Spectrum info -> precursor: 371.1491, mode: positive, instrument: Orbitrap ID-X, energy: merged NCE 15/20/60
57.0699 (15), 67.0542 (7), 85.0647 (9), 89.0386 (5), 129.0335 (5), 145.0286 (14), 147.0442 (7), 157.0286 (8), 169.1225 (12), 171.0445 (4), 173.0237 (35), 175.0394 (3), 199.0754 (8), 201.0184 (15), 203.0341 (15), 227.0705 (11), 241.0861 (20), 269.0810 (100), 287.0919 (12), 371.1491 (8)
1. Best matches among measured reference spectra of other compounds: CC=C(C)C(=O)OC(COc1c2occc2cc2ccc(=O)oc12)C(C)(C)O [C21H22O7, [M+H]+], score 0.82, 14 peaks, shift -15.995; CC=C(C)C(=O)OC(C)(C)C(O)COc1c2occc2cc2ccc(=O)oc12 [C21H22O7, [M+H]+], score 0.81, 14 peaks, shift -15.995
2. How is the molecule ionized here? [M+H-H2O]+
3. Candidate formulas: C21H24O7 (+0.5 ppm), C17H28F4OS2 (+1.6 ppm), C15H25N4O6P (+3.1 ppm); 59 CHNOPSFCl formulas within 5 ppm
4. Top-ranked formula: C21H24O7
5. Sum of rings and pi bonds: 10
6. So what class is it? Phenylpropanoids and polyketides > Coumarins and derivatives > Furanocoumarins
7. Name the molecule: Heraclenol 2'-O-isovalerate
8. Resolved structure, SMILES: CC(C)CC(=O)OC(COc1c2occc2cc2ccc(=O)oc12)C(C)(C)O
